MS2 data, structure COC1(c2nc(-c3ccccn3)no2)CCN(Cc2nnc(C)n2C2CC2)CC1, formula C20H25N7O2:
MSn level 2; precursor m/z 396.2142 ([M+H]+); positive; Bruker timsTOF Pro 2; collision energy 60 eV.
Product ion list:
strong (>30%): 78.034 [C5H4N+] 110.060 [C6H8NO+] 126.092 [C7H12NO+] 132.056 [C7H6N3+] 172.087 [C10H10N3+] 200.083 [C11H10N3O+] 201.090 243.125 [C13H15N4O+]
medium (5-30%): 83.049 [C5H7O+] 94.066 [C6H8N+] 97.065 [C6H9O+] 99.081 [C6H11O+] 119.061 [C7H7N2+] 120.057 [C6H6N3+] 122.061 157.076
Collision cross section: 191.0
